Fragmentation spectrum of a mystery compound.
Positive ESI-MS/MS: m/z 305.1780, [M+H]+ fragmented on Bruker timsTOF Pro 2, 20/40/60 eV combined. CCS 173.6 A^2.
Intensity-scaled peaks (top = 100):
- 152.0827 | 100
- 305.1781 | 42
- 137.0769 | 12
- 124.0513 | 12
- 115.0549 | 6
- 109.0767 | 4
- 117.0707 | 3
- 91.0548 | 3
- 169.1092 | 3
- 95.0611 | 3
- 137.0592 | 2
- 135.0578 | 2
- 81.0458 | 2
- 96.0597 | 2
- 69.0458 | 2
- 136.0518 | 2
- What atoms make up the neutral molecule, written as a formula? C16H21FN4O
- Proposed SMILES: CCc1nn(C)cc1NC(=O)NC(C)c1ccc(C)c(F)c1
